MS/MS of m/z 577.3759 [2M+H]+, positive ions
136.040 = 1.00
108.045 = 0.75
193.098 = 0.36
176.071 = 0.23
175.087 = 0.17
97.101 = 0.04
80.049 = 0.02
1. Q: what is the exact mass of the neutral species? 288.1838
2. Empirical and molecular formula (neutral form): C17H24N2O2
3. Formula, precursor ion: C34H49N4O4+
4. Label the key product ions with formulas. 193.098 C10H13N2O2+; 176.071 C10H10NO2+; 175.087 C10H11N2O+; 136.040 C7H6NO2+; 108.045 C6H6NO+
5. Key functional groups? amide, pyridine
6. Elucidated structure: Cc1cc(O)nc(C(=O)N(C2CCC(C)CC2)C2CC2)c1
7. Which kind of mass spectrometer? Bruker timsTOF Pro 2
8. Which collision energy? 60 eV
9. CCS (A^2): 248.7
